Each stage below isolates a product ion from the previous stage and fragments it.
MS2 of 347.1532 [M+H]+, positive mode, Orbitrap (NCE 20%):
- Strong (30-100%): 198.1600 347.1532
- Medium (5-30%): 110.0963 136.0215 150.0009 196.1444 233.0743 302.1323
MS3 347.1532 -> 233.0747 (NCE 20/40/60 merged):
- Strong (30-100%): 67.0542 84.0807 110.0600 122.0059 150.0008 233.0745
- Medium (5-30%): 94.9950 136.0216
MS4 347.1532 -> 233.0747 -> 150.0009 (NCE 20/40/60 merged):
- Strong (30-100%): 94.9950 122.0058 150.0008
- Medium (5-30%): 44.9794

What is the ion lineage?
C17H23N4O2S+ -(C5H10N2O)-> C12H13N2OS+ -(C5H9N)-> C7H4NOS+
Formula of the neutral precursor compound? C17H22N4O2S
Structure, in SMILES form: C1CN(C(=O)c2cc3ccsc3[nH]2)CCC1N1CCCC1C(N)=O
Common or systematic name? 1-(1-{6H-thieno[2,3-b]pyrrole-5-carbonyl}piperidin-4-yl)pyrrolidine-2-carboxamide
